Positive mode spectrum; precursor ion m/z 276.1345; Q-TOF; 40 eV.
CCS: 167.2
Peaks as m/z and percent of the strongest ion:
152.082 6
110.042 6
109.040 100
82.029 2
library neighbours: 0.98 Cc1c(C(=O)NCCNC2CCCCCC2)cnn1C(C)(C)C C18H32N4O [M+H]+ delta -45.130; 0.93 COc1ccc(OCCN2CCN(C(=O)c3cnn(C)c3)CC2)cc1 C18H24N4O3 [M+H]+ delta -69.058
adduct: [M+H]+
candidate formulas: C14H17N3O3 (+0.8 ppm), C9H20F3N3OS (-2.5 ppm), C9H18ClN7O (+4.0 ppm), C12H22NO4P (-5.2 ppm), C14H17F4N (-9.0 ppm); 17 CHNOPSFCl formulas within 10 ppm
formula: C14H17N3O3
rdbe: 8
smiles: COc1ccc(OCCNC(=O)c2cnn(C)c2)cc1
